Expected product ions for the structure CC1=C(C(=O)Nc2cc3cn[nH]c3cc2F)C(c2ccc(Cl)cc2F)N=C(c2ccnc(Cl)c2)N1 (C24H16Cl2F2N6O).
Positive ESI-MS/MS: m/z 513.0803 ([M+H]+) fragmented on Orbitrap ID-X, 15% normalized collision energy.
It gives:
```
1) 84.0440 <7> C4H6NO+
2) 152.0614 <8> C7H7FN3+
3) 176.0619 <3> C9H7FN3+
4) 224.0272 <14> C11H8ClFNO+
5) 292.0454 <4>
6) 358.0558 <7>
7) 362.0247 <5>
8) 513.0803 <100> C24H17Cl2F2N6O+
```
